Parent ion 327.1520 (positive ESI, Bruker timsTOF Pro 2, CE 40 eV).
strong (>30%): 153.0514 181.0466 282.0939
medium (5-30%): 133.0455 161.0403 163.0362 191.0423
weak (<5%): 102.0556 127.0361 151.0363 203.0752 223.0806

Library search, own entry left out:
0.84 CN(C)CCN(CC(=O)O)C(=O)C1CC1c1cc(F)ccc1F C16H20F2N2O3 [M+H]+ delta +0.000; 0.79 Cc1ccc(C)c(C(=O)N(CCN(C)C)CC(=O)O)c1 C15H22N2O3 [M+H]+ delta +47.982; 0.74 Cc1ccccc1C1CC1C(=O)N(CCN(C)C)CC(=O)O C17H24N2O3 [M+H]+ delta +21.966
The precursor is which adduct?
[M+H]+
State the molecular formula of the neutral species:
C16H20F2N2O3
Identify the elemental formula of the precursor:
C16H21F2N2O3+
Contained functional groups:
carboxylic acid, amide, tertiary amine, benzene ring, aryl fluoride
Structure, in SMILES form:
CN(C)CCN(CC(=O)O)C(=O)C1CC1c1cccc(F)c1F
Compound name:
2-{1-[2-(2,3-difluorophenyl)cyclopropyl]-N-[2-(dimethylamino)ethyl]formamido}acetic acid
